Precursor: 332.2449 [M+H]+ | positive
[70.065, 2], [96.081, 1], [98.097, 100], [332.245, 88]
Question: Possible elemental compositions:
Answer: C18H29N5O (+1.2 ppm), C15H30FN5O2 (-2.2 ppm), C16H34N3O2P (-3.7 ppm), C18H34FNOS (+9.4 ppm); 9 CHNOPSFCl formulas within 10 ppm
Question: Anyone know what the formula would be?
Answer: C18H29N5O
Question: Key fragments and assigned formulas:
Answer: 98.097 C6H12N+
Question: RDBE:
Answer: 7
Question: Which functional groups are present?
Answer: amide, tertiary amine, piperidine, piperazine, pyrimidine
Question: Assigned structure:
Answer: Cc1cc(C(=O)N2CCN(C3CCN(C)CC3)C(C)C2)nc(C)n1
Question: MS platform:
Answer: Bruker timsTOF Pro 2
Question: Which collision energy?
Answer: 20 eV
Question: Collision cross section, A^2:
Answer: 175.3
